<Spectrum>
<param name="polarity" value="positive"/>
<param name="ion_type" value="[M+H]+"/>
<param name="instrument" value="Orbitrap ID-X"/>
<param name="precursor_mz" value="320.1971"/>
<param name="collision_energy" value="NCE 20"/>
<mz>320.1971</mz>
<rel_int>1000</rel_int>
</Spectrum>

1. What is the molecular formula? C17H25N3O3
